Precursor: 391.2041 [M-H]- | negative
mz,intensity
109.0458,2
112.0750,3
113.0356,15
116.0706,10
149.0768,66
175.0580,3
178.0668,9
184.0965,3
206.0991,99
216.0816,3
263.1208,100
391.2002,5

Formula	C21H29FN2O4
Smiles	CC(C)C(O)C(=O)NCC1(O)CCN(C(=O)C2(c3ccc(F)cc3)CCC2)C1
Instrument	Bruker timsTOF Pro 2
Collision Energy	40 eV
Ccs	199.2
